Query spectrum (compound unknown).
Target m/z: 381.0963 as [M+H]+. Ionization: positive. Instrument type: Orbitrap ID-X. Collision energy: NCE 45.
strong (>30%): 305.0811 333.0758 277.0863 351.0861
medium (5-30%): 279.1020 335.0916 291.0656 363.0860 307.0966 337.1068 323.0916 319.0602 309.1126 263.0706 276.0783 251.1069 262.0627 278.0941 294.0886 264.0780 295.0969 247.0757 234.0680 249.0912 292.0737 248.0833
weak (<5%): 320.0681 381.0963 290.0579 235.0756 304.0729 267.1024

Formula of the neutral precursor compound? C21H16O7. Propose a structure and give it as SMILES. COc1cc2c(O)c3c(c(-c4ccc5c(c4)OCO5)c2cc1OC)C(=O)OC3. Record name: Diphyllin.
